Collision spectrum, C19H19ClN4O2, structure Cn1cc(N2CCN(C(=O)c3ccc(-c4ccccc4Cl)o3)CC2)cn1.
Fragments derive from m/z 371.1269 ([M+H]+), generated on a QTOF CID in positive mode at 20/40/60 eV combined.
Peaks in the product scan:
114.0470:3[C9H6+] 149.0163:100[C9H6Cl+] 165.1141:3[C8H13N4+] 193.1091:5[C9H13N4O+] 205.0060:95[C11H6ClO2+] 248.0480:13[C13H11ClNO2+] 274.0633:3[C15H13ClNO2+] 328.0858:12[C17H15ClN3O2+] 371.1279:59[C19H20ClN4O2+]
Ion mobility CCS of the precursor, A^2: 192.3
